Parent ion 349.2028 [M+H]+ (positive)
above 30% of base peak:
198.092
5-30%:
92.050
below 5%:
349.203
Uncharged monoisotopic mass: 348.1950. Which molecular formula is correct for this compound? C21H24N4O. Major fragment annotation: 198.092 C13H12NO+; 92.050 C6H6N+. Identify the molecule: 2-[(4-{[2-(1-methyl-1H-pyrazol-4-yl)pyrrolidin-1-yl]methyl}phenoxy)methyl]pyridine. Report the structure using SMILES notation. Cn1cc(C2CCCN2Cc2ccc(OCc3ccccn3)cc2)cn1. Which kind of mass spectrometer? Bruker timsTOF Pro 2. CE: 20 eV. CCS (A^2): 191.2.
